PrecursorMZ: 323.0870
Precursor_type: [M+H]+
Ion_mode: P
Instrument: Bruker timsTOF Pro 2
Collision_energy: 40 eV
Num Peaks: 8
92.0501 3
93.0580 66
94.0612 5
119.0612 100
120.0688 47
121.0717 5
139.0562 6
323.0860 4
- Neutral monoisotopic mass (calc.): 322.0787
- Fragment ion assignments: 139.0562 C8H8FO+, 120.0688 C7H8N2+
- Which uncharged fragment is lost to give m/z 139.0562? C7H8N2O2S
- Formula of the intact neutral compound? C15H15FN2O3S
- Sum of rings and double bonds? 9
- What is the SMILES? COc1ccc(S(=O)(=O)N2CCc3cnccc32)c(C)c1F
